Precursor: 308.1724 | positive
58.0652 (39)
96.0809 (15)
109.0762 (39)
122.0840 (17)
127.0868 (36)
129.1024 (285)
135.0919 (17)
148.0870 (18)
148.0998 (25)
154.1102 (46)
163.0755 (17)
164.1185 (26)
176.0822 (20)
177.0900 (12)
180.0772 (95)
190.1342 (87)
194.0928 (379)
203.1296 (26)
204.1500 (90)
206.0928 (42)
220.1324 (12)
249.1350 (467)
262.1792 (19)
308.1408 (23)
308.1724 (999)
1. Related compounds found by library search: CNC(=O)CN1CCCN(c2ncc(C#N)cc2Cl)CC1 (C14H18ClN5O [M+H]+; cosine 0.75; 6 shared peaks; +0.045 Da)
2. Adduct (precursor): [M+H]+
3. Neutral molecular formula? C14H21N5O3
4. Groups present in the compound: amide, tertiary amine, nitro, pyridine
5. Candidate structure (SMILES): CNC(=O)CN1CCCN(c2nccc(C)c2[N+](=O)[O-])CC1
6. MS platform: Orbitrap ID-X
7. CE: NCE 20
